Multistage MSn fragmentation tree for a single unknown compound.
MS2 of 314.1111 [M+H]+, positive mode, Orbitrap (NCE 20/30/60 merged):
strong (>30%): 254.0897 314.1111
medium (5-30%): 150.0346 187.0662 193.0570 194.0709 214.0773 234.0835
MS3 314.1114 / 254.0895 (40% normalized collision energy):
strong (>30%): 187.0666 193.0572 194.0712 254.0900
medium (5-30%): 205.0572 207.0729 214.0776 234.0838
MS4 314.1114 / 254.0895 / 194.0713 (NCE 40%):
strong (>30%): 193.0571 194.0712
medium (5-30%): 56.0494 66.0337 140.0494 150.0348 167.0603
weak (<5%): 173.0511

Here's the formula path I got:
C14H15F3N3O2+, minus C2H4O2 gives C12H11F3N3+, minus F3H3 gives C12H8N3+
Formula: C14H14F3N3O2
Smiles: COC(C(=O)Nc1cnn(C)c1)c1ccccc1C(F)(F)F
